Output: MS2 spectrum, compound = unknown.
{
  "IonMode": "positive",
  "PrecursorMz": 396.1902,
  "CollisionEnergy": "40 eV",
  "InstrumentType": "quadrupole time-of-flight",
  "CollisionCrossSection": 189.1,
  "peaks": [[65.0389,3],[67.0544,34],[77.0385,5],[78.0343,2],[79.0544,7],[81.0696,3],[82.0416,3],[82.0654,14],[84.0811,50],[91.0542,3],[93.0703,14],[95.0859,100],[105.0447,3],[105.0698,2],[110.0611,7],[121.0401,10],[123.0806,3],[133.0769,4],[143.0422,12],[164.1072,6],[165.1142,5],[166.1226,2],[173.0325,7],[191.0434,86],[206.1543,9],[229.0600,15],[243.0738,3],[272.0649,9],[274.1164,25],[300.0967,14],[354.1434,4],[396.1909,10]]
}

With [M+H]+ as the ion type, we get M = 396.1902 - 1.0073 = 395.1829.
Formula: C20H24F3N3O2, +2.2 ppm, RDBE 9 (one of 87 candidates at 10 ppm).
So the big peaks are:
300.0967 C13H13F3N3O2+, loss of C7H12
274.1164 C12H15F3N3O+, loss of C8H10O
229.0600 C10H8F3N2O+, loss of C10H17NO
191.0434 C7H6F3N2O+, loss of C13H19NO
95.0859 C7H11+, loss of C13H14F3N3O2
93.0703 C7H9+, loss of C13H16F3N3O2
84.0811 C5H10N+, loss of C15H15F3N2O2; tetrahydropyridinium (piperidine type)
82.0654 C5H8N+, loss of C15H17F3N2O2
67.0544 C5H7+, loss of C15H18F3N3O2
Cleavage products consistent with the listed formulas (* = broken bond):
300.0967 *C(=O)N1CCC(N(C(=O)C(F)(F)F)c2cccnc2)CC1
274.1164 *N1CCC(N(C(=O)C(F)(F)F)c2cccnc2)CC1
191.0434 *N(C(=O)C(F)(F)F)c1cccnc1
95.0859 *C(CC=C)CC=C
Conclusion: 2,2,2-trifluoro-N-{1-[2-(prop-2-en-1-yl)pent-4-enoyl]piperidin-4-yl}-N-(pyridin-3-yl)acetamide, C20H24F3N3O2, C(C=C)C(CC=C)C(=O)N1CCC(N(C(=O)C(F)(F)F)c2cccnc2)CC1.
